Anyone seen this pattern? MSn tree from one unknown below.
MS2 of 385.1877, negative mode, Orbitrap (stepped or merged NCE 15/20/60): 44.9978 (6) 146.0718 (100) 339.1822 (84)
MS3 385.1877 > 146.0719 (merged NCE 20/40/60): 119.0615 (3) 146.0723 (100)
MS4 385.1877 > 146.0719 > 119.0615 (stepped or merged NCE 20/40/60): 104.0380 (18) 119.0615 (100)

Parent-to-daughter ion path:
C20H25N4O4- -(C12H17NO4)-> C8H8N3- -(CHN)-> C7H7N2-
Q: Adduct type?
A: [M+HCOO]-
Q: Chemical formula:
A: C19H24N4O2
Q: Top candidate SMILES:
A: Cc1cc(NC(=O)NC2C3CCOC3C23CCCC3)cn2ccnc12
